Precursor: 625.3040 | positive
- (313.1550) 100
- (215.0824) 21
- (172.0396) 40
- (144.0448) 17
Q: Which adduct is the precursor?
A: [2M+H]+
Q: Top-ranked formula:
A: C18H20N2O3
Q: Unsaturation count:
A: 10
Q: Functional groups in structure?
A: amide; benzene ring; pyridine; morpholine
Q: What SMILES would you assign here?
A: O=C(c1cc2ccccc2c(=O)[nH]1)N1CCOC2CCCCC21
Q: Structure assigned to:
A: 3-(octahydro-2H-1,4-benzoxazine-4-carbonyl)-1,2-dihydroisoquinolin-1-one
Q: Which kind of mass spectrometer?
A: Bruker timsTOF Pro 2
Q: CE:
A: 20/40/60 eV combined
Q: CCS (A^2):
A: 254.4
